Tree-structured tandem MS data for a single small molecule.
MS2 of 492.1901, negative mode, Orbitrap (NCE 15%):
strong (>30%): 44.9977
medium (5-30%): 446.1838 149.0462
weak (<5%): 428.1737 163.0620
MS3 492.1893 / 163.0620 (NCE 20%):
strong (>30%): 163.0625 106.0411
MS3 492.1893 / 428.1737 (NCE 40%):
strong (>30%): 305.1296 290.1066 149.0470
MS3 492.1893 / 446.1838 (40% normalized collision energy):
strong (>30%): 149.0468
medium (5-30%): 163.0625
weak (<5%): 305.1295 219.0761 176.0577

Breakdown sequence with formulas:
C25H26N5O6-, minus C18H19NO5 gives C7H7N4O-
C25H26N5O6-, minus CH4O3 gives C24H22N5O3-
C25H26N5O6-, minus CH2O2 gives C24H24N5O4-
{"adduct": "[M+HCOO]-", "formula": "C24H25N5O4", "smiles": "COc1cccc(C(O)CN(Cc2ccccc2)C(=O)Cn2cnc3c(cnn3C)c2=O)c1"}
